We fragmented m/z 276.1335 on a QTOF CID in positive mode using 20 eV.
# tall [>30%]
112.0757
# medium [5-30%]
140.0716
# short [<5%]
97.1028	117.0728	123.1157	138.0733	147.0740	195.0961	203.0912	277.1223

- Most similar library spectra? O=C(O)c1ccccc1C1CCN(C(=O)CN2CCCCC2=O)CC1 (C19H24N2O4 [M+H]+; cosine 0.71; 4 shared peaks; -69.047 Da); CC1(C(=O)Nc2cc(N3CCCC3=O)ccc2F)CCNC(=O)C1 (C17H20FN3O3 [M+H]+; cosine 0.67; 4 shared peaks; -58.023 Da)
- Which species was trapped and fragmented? [M+H]+
- Which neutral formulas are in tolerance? C14H17N3O3 (-2.8 ppm), C11H18FN3O4 (-6.9 ppm), C10H13N9O (+7.0 ppm), C12H22NO4P (-8.8 ppm), C13H22ClNO3 (-9.4 ppm); 16 CHNOPSFCl formulas within 10 ppm
- Write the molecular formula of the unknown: C14H17N3O3
- Elemental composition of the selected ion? C14H18N3O3+
- Groups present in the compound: amide; furan
- Annotation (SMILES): CNC(=O)C1(c2nc(-c3cc(C)oc3C)no2)CCC1
